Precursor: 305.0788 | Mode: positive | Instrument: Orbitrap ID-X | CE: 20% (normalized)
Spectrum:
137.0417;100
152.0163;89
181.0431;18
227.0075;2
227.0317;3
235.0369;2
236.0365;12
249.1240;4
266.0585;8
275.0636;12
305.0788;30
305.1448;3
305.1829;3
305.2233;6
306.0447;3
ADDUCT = [M+H-H2O]+
CANDIDATE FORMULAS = C8H16F2N2O9 (-0.9 ppm), C12H19O8P (+1.0 ppm), C15H18N2O2S2 (+3.5 ppm); 44 CHNOPSFCl formulas within 5 ppm
FORMULA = C15H18N2O2S2
SMILES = CSc1ncccc1C(=O)NCC(C)(O)Cc1ccsc1
